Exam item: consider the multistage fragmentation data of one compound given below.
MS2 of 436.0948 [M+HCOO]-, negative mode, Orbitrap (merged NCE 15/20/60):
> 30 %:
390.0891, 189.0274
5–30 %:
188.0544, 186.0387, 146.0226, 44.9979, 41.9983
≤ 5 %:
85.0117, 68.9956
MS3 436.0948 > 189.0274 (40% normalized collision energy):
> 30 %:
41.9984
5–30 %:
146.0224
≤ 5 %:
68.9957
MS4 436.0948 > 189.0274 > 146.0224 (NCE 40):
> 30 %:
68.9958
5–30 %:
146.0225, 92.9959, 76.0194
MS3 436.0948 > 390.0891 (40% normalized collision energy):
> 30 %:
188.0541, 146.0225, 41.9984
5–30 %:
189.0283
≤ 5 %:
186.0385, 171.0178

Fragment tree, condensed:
C20H17F3N3O3S- -(CH2O2)-> C19H15F3N3OS-
Formula	C19H16F3N3OS
Smiles	Cc1sc(CCNC(=O)c2ccc(C(F)(F)F)nc2)nc1-c1ccccc1
